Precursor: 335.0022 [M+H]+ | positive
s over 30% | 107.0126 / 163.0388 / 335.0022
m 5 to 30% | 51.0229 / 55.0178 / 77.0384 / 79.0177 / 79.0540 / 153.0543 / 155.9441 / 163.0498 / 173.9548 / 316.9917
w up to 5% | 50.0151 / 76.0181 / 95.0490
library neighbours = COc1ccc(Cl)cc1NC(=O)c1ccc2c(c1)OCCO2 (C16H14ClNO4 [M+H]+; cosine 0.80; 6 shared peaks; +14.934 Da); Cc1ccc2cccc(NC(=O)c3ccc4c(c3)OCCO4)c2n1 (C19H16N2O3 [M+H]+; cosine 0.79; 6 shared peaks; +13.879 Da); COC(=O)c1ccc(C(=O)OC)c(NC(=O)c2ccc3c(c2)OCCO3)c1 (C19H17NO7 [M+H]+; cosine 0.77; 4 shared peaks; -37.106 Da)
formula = C14H11BrN2O3
fragments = 316.9917 C14H10BrN2O2+; 163.0388 C9H7O3+; 107.0126 C6H3O2+
name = N-(5-bromopyridin-2-yl)-2,3-dihydro-1,4-benzodioxine-6-carboxamide
smiles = O=C(Nc1ccc(Br)cn1)c1ccc2c(c1)OCCO2
instrument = Orbitrap ID-X, MSn scans merged into one pseudo-MS2
collision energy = NCE 20/30/40/60 merged
